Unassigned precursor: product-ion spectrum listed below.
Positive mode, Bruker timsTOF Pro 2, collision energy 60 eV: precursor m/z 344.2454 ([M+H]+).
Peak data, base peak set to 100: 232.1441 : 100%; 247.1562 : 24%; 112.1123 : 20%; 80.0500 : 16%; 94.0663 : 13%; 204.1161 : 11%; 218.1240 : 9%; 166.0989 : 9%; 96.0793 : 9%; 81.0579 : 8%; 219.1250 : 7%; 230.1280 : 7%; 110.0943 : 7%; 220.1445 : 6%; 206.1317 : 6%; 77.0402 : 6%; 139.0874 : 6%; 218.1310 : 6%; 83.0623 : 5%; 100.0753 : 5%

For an [M+H]+ ion, the uncharged species has mass 344.2454 - 1.0073 = 343.2381 Da.
10 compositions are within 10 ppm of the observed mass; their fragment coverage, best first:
C19H29N5O +2.7 ppm, 89%
C14H29F4N5 +6.5 ppm, 69%
C17H34N3O2P -2.2 ppm, 49%
Consensus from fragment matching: C19H29N5O (+2.7 ppm error, RDBE 8).
What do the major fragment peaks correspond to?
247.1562 C13H19N4O+, loss of C6H11N
232.1441 C13H18N3O+, loss of C6H12N2
219.1250 C11H15N4O+, loss of C8H15N
166.0989 C8H12N3O+, loss of C11H18N2
112.1123 C7H14N+, loss of C12H16N4O
96.0793 C6H10N+, loss of C13H20N4O
94.0663 C6H8N+, loss of C13H22N4O
81.0579 C5H7N+, loss of C14H23N4O
80.0500 C5H6N+, loss of C14H24N4O
Substructure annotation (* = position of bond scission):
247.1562 *N1CCC(c2nccc(N3CCOCC3)n2)CC1
232.1441 *CCC(CC*)c1nccc(N2CCOCC2)n1
166.0989 *c1nccc(N2CCOCC2)n1
96.0793 *CC12CNCC1C2
The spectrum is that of 1-({4-[4-(morpholin-4-yl)pyrimidin-2-yl]piperidin-1-yl}methyl)-3-azabicyclo[3.1.0]hexane, C19H29N5O, SMILES c1cc(N2CCOCC2)nc(C2CCN(CC34CNCC3C4)CC2)n1.
